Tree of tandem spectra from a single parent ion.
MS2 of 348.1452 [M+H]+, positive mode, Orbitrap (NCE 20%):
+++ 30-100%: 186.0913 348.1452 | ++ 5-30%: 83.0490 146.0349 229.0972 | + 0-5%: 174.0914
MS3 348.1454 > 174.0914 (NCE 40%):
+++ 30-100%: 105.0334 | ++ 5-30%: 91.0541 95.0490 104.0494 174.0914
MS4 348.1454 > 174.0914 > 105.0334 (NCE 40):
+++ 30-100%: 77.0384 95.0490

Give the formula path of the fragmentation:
C19H18N5O2+ -(C8H6N4O)-> C11H12NO+
1. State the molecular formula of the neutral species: C19H17N5O2
2. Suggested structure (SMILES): c1cccc(-c2nc(CCNC(=O)c3cnn4ccncc34)c(C)o2)c1
